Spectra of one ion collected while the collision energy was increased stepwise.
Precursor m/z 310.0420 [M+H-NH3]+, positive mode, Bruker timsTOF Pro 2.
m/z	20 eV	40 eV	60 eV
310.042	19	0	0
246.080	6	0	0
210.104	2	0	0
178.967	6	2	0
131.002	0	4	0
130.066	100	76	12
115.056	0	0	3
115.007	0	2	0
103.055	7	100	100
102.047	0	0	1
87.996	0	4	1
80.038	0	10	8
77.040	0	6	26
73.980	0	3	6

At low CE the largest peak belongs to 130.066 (C9H8N+); by high CE, 103.055 (C8H7+) is largest.
Q: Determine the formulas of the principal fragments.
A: 130.066 C9H8N+; 103.055 C8H7+; 80.038 C4H4N2+; 77.040 C6H5+
Q: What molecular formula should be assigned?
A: C13H15ClN4O2S
Q: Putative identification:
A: N-[(1R,2R)-1-amino-2,3-dihydro-1H-inden-2-yl]-4-chloro-1-methyl-1H-pyrazole-5-sulfonamide
Q: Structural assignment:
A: Cn1ncc(Cl)c1S(=O)(=O)NC1Cc2ccccc2C1N
